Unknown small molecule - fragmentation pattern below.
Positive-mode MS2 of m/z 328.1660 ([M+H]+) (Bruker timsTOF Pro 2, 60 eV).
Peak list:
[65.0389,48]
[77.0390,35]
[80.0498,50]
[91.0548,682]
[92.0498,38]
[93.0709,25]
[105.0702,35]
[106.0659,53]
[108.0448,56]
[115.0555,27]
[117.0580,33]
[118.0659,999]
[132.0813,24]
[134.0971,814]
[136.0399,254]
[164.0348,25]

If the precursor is [M+H]+, then M = 328.1660 - 1.0073 = 327.1587 Da.
Candidates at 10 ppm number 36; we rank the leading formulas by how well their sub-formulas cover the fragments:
C11H21N9OS -0.8 ppm, 100%
C18H21N3O3 +1.3 ppm, 100%
C15H22FN3O4 -2.2 ppm, 100%
C16H26NO4P -3.7 ppm, 100%
C13H22ClN7O +3.9 ppm, 100%
Tie-break: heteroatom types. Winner C18H21N3O3 (+1.3 ppm, RDBE 10); runner-up C11H21N9OS needs more element kinds.
Annotated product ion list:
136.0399 C7H6NO2+, loss of C11H16N2O
134.0971 C9H12N+, loss of C9H10N2O3
118.0659 C8H8N+, loss of C10H14N2O3
108.0448 C6H6NO+, loss of C12H16N2O2
91.0548 C7H7+, loss of C11H15N3O3; benzyl/tropylium
Match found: C18H21N3O3 / Cc1ncc(C(=O)O)cc1C(=O)N(C)Cc1ccccc1N(C)C
